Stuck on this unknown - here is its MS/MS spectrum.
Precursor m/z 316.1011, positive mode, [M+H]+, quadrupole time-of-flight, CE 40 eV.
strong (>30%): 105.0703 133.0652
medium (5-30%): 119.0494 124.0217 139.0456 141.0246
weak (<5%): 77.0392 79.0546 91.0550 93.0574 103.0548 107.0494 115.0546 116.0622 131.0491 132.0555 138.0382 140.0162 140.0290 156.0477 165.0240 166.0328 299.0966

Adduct [M+H]+ -> M = 316.1011 - 1.0073 = 315.0938 Da
Elemental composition C17H17NO3S (+2.9 ppm, RDBE 10), picked from 48 formulas within 10 ppm.
Assign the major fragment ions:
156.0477 C7H10NOS+, loss of C10H8O2
141.0246 C6H7NOS+, loss of C11H11O2
139.0456 C7H9NS+, loss of C10H9O3
138.0382 C7H8NS+, loss of C10H10O3
133.0652 C9H9O+, loss of C8H9NO2S
124.0217 C6H6NS+, loss of C11H12O3
119.0494 C8H7O+, loss of C9H11NO2S
105.0703 C8H9+, loss of C9H9NO3S
93.0574 C6H7N+, loss of C11H11O3S
Explained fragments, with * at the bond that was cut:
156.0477 *Nc1ccc(S(C)=O)cc1
141.0246 *Nc1ccc(S(*)=O)cc1
133.0652 *C1CCOc2ccccc21
119.0494 *CCOc1ccccc1*
Result: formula C17H17NO3S, SMILES c1cc(S(C)=O)ccc1NC(=O)C1CCOc2ccccc21
